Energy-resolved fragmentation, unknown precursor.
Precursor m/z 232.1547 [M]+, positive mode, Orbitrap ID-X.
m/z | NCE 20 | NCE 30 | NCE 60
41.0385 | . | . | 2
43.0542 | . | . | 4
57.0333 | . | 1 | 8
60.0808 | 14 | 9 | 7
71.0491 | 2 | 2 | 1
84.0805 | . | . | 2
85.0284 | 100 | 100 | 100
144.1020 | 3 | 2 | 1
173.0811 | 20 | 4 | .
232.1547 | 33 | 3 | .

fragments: 173.0811 C8H13O4+, 85.0284 C4H5O2+, 60.0808 C3H10N+
formula: C11H22NO4+
class: Lipids and lipid-like molecules > Fatty Acyls > Fatty acid esters
np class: Fatty acids > Fatty esters > Fatty acyl carnitines
smiles: CCCC(=O)OC(CC(=O)O)C[N+](C)(C)C
name: O-Butanoylcarnitine
reported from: Homo sapiens, Caenorhabditis elegans
